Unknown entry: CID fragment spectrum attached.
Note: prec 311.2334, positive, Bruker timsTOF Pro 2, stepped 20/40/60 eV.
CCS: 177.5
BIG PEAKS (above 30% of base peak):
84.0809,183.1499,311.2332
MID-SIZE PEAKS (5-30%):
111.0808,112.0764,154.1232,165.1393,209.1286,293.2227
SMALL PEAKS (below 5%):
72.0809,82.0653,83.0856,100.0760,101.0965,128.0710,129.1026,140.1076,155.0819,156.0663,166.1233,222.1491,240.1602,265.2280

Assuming [M+H]+, subtracting the adduct gives 311.2334 - 1.0073 = 310.2261 Da for the neutral.
Exam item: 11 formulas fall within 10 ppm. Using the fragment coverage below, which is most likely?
C10H30N8OS -0.7 ppm, 31%
C17H30N2O3 +1.5 ppm, 100%
C10H27FN8O2 +6.5 ppm, 32%
Best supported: C17H30N2O3, mass error +1.5 ppm, RDBE 4.
Annotated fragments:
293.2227 C17H29N2O2+, loss of water (H2O)
183.1499 C10H19N2O+, loss of C7H12O2
112.0764 C6H10NO+, loss of C11H21NO2
111.0808 C7H11O+, loss of C10H20N2O2
84.0809 C5H10N+, loss of C12H21NO3; tetrahydropyridinium (piperidine type)
The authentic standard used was N-(cyclopropylmethyl)-1-(2-hydroxy-3,3-dimethylpentanoyl)piperidine-3-carboxamide, C17H30N2O3, SMILES CCC(C)(C)C(O)C(=O)N1CCCC(C(=O)NCC2CC2)C1.
